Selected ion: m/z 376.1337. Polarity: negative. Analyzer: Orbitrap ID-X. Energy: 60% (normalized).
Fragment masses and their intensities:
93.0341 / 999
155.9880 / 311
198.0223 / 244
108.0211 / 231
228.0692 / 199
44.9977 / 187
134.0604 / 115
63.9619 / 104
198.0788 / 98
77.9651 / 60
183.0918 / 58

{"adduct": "[M-H]-", "neutral_mass": "377.1409", "fragments": "228.0692 C10H14NO3S-, 198.0223 C8H8NO3S-, 93.0341 C6H5O-", "formula": "C18H23N3O4S", "rdbe": "9", "groups": "amide, sulfonamide, benzene ring, pyridine", "smiles": "CCC(C)NS(=O)(=O)c1ccc(OCC(=O)NCc2ccncc2)cc1", "name": "2-[4-(butan-2-ylsulfamoyl)phenoxy]-N-(pyridin-4-ylmethyl)acetamide"}
